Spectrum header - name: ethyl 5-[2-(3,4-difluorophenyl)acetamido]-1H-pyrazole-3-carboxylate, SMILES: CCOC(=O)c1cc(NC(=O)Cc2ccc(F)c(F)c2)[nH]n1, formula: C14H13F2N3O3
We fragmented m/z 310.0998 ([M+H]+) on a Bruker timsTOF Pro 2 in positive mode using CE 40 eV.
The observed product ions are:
110.0357=0.161
127.0361=1.000
246.0483=0.204
264.0587=0.109
